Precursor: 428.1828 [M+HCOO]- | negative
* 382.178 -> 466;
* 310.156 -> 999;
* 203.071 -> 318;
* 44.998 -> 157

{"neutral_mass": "383.1845", "formula": "C21H25N3O4", "smiles": "C(CCn1ccnc1)NC(=O)C(C)Oc1ccc2c(CCC)cc(=O)oc2c1", "instrument": "Orbitrap ID-X", "collision_energy": "NCE 20%"}
